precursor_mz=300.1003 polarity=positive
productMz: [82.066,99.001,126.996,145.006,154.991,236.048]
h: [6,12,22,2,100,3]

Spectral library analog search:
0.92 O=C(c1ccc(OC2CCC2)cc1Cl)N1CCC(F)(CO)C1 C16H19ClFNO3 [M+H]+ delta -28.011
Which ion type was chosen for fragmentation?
[M+H]+
Formula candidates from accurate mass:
C14H18ClNO4 (+2.0 ppm), C15H19ClFNS (+6.5 ppm), C7H12F3N7O3 (-7.9 ppm); 42 CHNOPSFCl formulas within 10 ppm
Neutral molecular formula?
C14H18ClNO4
PRECURSOR_FORMULA:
C14H19ClNO4+
How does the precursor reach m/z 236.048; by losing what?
C2H8O2
Key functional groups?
amide; phenol; alcohol; benzene ring; aryl chloride
Tentative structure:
C1(O)(CNC(=O)c2ccc(Cl)c(O)c2)CC(OCC)C1
Best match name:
4-chloro-N-[(3-ethoxy-1-hydroxycyclobutyl)methyl]-3-hydroxybenzamide
MS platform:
Bruker timsTOF Pro 2
Which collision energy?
40 eV
Collision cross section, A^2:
170.2
